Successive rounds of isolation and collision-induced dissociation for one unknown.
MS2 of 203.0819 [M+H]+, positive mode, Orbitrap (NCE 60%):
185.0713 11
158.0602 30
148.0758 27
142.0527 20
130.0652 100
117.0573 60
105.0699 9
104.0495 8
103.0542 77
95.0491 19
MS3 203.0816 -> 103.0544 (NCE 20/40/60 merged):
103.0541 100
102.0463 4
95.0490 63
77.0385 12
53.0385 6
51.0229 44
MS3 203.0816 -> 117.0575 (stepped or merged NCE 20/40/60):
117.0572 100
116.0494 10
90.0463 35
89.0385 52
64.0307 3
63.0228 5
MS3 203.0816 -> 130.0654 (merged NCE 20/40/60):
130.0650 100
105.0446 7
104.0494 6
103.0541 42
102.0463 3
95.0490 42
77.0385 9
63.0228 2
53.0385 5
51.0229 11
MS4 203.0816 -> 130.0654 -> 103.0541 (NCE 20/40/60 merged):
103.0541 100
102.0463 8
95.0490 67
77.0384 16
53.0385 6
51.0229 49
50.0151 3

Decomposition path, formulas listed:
C11H11N2O2+ -(C3H4N2O2)-> C8H7+
Q: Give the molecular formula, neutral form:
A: C11H10N2O2
Q: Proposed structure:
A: Cc1ccc(-n2ccnc2)c(C(=O)O)c1
